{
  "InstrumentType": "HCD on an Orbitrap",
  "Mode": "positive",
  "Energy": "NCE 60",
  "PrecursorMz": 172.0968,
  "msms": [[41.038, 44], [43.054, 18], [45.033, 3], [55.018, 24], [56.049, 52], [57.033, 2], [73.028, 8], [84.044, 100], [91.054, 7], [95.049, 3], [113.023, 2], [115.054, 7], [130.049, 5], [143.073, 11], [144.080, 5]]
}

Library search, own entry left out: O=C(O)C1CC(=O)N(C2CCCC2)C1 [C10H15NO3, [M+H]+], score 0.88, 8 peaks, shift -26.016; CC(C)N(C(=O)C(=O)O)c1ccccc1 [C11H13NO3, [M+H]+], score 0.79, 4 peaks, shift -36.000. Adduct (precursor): [M+H]+. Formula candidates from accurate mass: C8H13NO3 (-0.1 ppm). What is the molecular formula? C8H13NO3. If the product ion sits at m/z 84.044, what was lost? C4H8O2.
